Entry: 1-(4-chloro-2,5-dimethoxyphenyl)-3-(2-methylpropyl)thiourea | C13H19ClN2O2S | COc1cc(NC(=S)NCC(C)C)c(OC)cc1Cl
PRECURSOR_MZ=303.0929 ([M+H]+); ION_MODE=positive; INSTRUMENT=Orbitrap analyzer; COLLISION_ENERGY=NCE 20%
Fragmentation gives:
strong (>30%): 188.0471 [C8H11ClNO2+]
medium (5-30%): 57.0697 [C4H9+] 74.0962 [C4H12N+] 116.0527 [C5H10NS+] 173.0238 [C7H8ClNO2+] 303.0931 [C13H20ClN2O2S+]
weak (<5%): 59.9901 [CH2NS+] 230.0036 [C9H9ClNO2S+]
